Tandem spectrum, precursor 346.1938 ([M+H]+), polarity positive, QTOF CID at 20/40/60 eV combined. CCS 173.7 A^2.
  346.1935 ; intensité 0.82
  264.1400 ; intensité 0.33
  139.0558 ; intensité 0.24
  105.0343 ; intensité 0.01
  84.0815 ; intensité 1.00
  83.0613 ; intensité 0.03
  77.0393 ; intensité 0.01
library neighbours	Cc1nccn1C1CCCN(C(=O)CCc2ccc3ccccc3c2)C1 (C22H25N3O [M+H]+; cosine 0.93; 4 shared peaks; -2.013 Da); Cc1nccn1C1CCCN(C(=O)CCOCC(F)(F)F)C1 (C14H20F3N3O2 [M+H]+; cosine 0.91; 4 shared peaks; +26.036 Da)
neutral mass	345.1853
candidate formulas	C19H24FN3O2 (+3.7 ppm), C9H28FN9S2 (-8.1 ppm), C12H29F2N5S2 (+9.5 ppm); 37 CHNOPSFCl formulas within 10 ppm
formula	C19H24FN3O2
fragments	264.1400 C15H19FNO2+, 139.0558 C8H8FO+, 84.0815 C5H10N+, 83.0613 C4H7N2+
name	3-(3-fluoro-4-methoxyphenyl)-1-[3-(2-methyl-1H-imidazol-1-yl)piperidin-1-yl]propan-1-one
smiles	COc1ccc(CCC(=O)N2CCCC(n3ccnc3C)C2)cc1F
